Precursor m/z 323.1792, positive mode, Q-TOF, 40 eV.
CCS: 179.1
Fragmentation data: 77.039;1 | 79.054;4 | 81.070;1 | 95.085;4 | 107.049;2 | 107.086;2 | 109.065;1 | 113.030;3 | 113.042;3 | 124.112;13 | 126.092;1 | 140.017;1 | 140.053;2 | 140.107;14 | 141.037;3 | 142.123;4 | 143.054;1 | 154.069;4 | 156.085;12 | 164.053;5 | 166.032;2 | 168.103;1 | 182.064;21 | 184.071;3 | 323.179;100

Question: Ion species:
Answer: [M+H]+
Question: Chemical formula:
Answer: C17H26N2O2S
Question: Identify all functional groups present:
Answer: amide; alcohol; piperidine; thiazole
Question: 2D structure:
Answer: Cc1nc(CC(C)C)c(C(=O)N2CC3CCCC(C2)C3O)s1
